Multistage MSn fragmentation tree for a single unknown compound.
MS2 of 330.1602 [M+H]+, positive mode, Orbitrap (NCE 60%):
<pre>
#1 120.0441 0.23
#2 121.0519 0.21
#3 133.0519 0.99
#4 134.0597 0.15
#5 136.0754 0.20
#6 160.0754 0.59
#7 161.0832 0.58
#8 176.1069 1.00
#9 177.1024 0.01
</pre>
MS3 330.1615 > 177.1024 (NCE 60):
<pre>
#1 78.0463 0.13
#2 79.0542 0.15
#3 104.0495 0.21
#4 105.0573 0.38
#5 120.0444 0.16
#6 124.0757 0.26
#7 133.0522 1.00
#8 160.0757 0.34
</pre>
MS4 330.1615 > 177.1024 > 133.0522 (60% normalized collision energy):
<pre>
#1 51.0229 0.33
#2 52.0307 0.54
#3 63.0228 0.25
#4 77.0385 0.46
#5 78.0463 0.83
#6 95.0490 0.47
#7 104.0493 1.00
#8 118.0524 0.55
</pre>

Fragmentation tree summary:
C18H21FN3O2+ -(C8H8FNO)-> C10H13N2O+ -(C2H6N)-> C8H7NO+
1. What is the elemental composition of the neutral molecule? C18H20FN3O2
2. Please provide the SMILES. COc1ccccc1N1CCC(NC(=O)Nc2cccc(F)c2)C1
